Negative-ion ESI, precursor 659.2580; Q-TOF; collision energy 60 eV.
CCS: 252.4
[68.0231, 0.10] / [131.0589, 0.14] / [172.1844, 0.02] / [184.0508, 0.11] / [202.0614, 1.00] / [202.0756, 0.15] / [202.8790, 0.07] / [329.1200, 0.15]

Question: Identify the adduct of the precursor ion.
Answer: [2M-H]-
Question: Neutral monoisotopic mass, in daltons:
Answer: 330.1328
Question: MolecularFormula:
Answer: C16H18N4O4
Question: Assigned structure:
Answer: O=C(O)CC1CN(C(=O)c2ccccc2Cn2cncn2)CCO1
